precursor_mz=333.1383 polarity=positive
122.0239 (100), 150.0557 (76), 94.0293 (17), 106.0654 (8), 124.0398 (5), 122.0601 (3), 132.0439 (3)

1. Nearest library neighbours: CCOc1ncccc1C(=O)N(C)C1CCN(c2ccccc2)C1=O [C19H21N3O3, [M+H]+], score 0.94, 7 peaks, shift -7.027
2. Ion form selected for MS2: [M+H]+
3. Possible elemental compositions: C16H20N4O2S (+1.0 ppm), C11H24O11 (-2.5 ppm), C12H16N10S (+9.1 ppm), C13H24N4O2S2 (-9.2 ppm); 64 CHNOPSFCl formulas within 10 ppm
4. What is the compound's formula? C16H20N4O2S
5. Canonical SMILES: CCOc1ncccc1C(=O)Nc1nc2c(s1)CN(CC)CC2
6. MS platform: Bruker timsTOF Pro 2
7. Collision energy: 40 eV
8. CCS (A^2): 178.4
